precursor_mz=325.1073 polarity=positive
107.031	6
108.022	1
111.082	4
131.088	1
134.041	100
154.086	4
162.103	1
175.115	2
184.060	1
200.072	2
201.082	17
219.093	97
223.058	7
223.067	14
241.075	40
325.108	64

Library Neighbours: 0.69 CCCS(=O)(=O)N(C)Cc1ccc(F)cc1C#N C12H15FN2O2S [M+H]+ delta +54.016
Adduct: [M+Na]+
Neutral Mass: 302.1179
Formula: C15H15FN4O2
Rdbe: 10
Smiles: Cc1noc(C2CC(O)CN2Cc2ccc(F)cc2C#N)n1
Name: 5-fluoro-2-{[(2R,4R)-4-hydroxy-2-(3-methyl-1,2,4-oxadiazol-5-yl)pyrrolidin-1-yl]methyl}benzonitrile
Instrument: Bruker timsTOF Pro 2
Collision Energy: stepped 20/40/60 eV
Ccs: 175.1
